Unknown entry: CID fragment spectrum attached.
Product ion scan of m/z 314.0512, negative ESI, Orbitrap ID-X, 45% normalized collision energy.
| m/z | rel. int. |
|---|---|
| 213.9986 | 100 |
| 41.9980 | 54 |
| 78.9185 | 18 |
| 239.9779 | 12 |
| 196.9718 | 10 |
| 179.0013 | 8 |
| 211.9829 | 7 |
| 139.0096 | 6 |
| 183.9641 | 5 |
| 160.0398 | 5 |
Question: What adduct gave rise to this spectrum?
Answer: [M-H]-
Question: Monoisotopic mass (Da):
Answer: 315.0582
Question: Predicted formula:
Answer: C12H18BrN3O2
Question: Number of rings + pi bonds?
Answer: 5
Question: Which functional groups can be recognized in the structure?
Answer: carbamate, pyrrolidine, imidazole, aryl bromide
Question: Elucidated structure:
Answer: CC(C)(C)OC(=O)N1CCCC1c1ncc(Br)[nH]1
